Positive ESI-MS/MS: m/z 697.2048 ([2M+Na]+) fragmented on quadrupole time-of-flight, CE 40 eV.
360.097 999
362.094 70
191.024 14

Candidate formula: C13H18F3N3O2S
